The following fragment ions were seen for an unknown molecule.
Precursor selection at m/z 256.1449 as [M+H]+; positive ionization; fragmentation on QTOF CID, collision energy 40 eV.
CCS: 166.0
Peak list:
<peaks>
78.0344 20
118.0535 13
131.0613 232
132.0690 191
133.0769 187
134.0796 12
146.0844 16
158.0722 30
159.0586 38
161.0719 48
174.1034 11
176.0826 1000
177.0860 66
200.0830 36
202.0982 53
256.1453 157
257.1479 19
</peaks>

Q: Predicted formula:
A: C15H17N3O
Q: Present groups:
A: amide, pyridine, imidazole
Q: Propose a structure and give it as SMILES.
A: Cc1cnc2cc(C(=O)NC3CC4CC4C3)ccn12
Q: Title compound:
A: N-{bicyclo[3.1.0]hexan-3-yl}-3-methylimidazo[1,2-a]pyridine-7-carboxamide
